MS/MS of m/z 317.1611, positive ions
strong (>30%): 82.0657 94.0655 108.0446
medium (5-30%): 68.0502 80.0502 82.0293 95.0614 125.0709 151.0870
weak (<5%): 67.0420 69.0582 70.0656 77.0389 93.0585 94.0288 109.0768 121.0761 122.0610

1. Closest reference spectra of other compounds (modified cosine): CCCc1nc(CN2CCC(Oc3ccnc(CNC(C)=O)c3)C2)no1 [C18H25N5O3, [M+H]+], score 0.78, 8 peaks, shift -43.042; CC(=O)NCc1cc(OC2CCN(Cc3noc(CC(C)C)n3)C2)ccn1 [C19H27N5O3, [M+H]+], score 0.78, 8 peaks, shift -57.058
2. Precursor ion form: [M+H]+
3. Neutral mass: 316.1535
4. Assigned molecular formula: C16H20N4O3
5. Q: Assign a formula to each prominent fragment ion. 151.0870 C8H11N2O+, 125.0709 C6H9N2O+, 108.0446 C6H6NO+, 94.0655 C6H8N+, 82.0657 C5H8N+, 82.0293 C4H4NO+, 80.0502 C5H6N+, 68.0502 C4H6N+
6. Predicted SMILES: CC(=O)NCc1cc(OC2CCN(Cc3ccon3)C2)ccn1
7. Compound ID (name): N-{[4-({1-[(1,2-oxazol-3-yl)methyl]pyrrolidin-3-yl}oxy)pyridin-2-yl]methyl}acetamide
8. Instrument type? Bruker timsTOF Pro 2
9. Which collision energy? 60 eV
10. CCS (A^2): 170.1
